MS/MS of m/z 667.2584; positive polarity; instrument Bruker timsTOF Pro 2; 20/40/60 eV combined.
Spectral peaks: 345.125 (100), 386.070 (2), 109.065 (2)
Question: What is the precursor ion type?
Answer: [2M+Na]+
Question: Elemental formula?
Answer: C16H22N2O3S
Question: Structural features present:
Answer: amide, sulfonamide, benzene ring, piperazine
Question: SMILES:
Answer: CC1CC1C(=O)N1CCN(S(=O)(=O)Cc2ccccc2)CC1
